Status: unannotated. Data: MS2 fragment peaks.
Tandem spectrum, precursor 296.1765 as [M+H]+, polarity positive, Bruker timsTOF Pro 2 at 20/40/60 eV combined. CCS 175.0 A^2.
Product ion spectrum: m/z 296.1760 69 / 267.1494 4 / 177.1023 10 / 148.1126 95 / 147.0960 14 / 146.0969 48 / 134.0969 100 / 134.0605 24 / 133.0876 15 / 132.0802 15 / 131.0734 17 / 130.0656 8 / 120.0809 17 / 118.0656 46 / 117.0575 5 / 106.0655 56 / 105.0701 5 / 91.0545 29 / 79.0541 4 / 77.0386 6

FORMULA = C18H21N3O
SMILES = CN1CCN(Cc2ccc(C(N)=O)cc2)Cc2ccccc21
